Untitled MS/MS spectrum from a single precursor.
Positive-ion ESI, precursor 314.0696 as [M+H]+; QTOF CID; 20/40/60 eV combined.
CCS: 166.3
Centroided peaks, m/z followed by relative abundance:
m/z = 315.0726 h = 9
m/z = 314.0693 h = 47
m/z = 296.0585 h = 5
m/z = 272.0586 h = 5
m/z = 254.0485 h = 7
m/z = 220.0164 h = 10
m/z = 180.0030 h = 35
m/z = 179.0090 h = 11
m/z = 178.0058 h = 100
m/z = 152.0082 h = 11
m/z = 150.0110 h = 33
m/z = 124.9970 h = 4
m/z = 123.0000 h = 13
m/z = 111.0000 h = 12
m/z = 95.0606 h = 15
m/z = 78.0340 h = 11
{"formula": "C16H12ClN3O2", "smiles": "c1(Cl)ccccc1-c1noc(C)c1C(=O)Nc1ccccn1"}
